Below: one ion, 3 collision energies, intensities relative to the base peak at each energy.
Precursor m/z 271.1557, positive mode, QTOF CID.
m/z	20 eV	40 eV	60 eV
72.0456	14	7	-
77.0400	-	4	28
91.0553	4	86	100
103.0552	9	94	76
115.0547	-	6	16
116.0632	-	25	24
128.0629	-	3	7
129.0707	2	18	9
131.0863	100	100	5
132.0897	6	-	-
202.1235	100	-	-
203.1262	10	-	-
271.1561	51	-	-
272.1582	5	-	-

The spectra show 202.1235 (C13H16NO+) as the strongest signal at low energy, with 91.0553 (C7H7+) taking its place at high energy.
Which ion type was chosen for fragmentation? [M+H]+
Major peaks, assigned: 202.1235 C13H16NO+, 131.0863 C10H11+, 129.0707 C10H9+, 116.0632 C9H8+, 115.0547 C9H7+, 103.0552 C8H7+, 91.0553 C7H7+, 77.0400 C6H5+
Best-fit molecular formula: C15H18N4O
Structural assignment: O=C(CCn1ccnn1)NCC1(c2ccccc2)CC1
What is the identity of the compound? N-[(1-phenylcyclopropyl)methyl]-3-(1H-1,2,3-triazol-1-yl)propanamide
